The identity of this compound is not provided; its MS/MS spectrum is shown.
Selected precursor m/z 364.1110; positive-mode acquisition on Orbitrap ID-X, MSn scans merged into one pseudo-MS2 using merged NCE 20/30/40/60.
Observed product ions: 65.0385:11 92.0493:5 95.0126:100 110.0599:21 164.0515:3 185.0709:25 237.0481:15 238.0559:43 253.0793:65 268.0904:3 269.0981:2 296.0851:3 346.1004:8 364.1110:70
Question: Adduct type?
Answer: [M+H]+
Question: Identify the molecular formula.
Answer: C20H17N3O2S
Question: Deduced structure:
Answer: c1cccnc1CN(C(=O)c1ccco1)c1nc2ccc(CC)cc2s1
